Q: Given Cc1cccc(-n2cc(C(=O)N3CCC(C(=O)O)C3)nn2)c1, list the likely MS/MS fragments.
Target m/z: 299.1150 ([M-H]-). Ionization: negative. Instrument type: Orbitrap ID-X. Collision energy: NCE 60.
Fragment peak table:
**minor, below 5%** 65.998,129.058
**moderate, 5-30%** 106.066,130.066,131.061,158.061,173.071
**major, above 30% of base peak** 114.056
